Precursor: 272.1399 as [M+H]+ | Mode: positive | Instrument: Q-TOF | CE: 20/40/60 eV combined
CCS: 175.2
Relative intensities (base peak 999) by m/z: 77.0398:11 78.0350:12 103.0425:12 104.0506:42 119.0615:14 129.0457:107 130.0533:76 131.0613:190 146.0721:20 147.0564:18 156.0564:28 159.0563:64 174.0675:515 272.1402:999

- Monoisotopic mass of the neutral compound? 271.1321
- Elemental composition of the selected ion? C15H18N3O2+
- Fragment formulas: 174.0675 C9H8N3O+, 159.0563 C9H7N2O+, 131.0613 C8H7N2+, 130.0533 C8H6N2+, 129.0457 C8H5N2+, 104.0506 C7H6N+
- Peak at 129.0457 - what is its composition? C8H5N2+
- Which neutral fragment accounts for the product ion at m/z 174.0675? C6H10O
- Candidate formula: C15H17N3O2
- Substructure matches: amide, alcohol, pyridine
- Molecular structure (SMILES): O=C(NC1CCC(O)CC1)c1cnc2cnccc2c1
